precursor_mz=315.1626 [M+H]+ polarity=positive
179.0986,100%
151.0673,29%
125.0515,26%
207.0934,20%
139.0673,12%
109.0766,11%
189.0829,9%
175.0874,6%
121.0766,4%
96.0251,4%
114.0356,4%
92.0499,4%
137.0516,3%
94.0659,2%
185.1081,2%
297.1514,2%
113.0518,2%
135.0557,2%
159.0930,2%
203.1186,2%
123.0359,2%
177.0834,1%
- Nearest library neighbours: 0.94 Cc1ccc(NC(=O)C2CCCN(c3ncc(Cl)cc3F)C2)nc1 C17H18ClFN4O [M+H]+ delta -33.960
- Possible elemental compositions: C16H26O4S (+0.5 ppm), C17H19FN4O (+3.3 ppm), C17H22N4S (-3.8 ppm), C11H21F3N4O3 (-4.0 ppm); 34 CHNOPSFCl formulas within 10 ppm
- Composition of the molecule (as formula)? C17H19FN4O
- Translate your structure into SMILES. Cc1ccc(NC(=O)C2CCCN(c3ccc(F)cn3)C2)nc1
- Instrument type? Bruker timsTOF Pro 2
- Collision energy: 40 eV
- Collision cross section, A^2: 171.2
